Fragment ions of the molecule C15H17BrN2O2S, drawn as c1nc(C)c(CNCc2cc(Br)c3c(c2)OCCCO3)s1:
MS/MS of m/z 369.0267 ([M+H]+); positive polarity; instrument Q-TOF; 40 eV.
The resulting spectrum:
112.022 13 C5H6NS+
119.049 2 C8H7O+
133.066 9 C9H9O+
134.074 20 C9H10O+
144.058 5 C10H8O+
147.043 2 C9H7O2+
162.069 8 C10H10O2+
182.946 3 C7H4BrO+
184.959 5 C7H6BrO+
200.956 9 C7H6BrO2+
212.955 100 C8H6BrO2+
240.987 71 C10H10BrO2+
